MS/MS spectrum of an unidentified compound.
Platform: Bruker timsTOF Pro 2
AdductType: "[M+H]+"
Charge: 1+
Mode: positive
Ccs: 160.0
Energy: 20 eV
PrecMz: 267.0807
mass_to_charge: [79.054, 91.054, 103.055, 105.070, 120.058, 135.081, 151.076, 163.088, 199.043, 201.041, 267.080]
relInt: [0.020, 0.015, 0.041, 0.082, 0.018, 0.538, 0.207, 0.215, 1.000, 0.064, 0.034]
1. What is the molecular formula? C12H14N2O3S
2. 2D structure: CCc1cc(S(=O)(=O)n2ccnc2)ccc1OC
